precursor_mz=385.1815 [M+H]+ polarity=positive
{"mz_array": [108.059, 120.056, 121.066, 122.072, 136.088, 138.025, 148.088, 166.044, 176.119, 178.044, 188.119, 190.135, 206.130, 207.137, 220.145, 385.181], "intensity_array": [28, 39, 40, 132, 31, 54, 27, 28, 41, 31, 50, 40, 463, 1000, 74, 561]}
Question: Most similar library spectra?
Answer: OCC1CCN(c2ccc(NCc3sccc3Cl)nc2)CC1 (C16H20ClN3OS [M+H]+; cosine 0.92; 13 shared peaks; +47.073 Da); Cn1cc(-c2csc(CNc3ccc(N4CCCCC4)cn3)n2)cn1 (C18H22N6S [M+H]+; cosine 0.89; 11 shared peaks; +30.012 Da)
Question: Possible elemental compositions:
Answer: C19H24N6OS (+2.6 ppm), C11H25F5N6OS (+3.0 ppm), C10H23F2N10O2P (+8.1 ppm), C15H26F2N2O7 (+8.9 ppm); 87 CHNOPSFCl formulas within 10 ppm
Question: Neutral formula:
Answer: C19H24N6OS
Question: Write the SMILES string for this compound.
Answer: Cn1cc(-c2csc(CNc3ccc(N4CCC(CO)CC4)cn3)n2)cn1
Question: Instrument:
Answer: Bruker timsTOF Pro 2
Question: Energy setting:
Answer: 20/40/60 eV combined
Question: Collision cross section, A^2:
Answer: 198.2
